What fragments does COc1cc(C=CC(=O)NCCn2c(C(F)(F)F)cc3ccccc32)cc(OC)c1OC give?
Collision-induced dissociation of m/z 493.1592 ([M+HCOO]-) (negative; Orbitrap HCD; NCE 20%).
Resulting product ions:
447.1543  28 C23H22F3N2O4-
184.0377  100 C9H5F3N-
44.9977  65
